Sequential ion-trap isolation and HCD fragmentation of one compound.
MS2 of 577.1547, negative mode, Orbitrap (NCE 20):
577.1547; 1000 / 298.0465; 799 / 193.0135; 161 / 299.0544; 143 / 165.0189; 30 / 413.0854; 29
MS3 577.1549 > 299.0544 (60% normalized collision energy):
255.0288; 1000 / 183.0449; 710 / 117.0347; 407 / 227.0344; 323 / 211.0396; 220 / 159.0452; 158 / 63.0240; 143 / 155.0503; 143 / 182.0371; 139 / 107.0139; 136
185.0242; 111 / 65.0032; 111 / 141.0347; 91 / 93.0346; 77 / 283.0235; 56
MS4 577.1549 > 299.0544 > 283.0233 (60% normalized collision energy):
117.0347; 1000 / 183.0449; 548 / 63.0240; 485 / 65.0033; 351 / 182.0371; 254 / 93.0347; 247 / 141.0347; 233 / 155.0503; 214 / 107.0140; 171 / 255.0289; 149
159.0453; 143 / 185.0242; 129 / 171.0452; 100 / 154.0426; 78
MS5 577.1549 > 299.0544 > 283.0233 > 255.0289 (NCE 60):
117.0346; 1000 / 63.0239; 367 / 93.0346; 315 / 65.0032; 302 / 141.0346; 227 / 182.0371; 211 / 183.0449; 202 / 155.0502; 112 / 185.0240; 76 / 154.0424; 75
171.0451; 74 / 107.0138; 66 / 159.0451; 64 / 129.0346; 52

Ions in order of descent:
C27H29O14- -(C11H18O8)-> C16H11O6- -(CH4)-> C15H7O6- -(CO)-> C14H7O5-
1. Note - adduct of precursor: [M-H]-
2. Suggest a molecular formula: C27H30O14
3. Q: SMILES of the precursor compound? COc1cc(O)c2c(=O)c(OC3OC(CO)C(O)C3OC3OC(C)C(O)C(O)C3O)c(-c3ccc(O)cc3)oc2c1
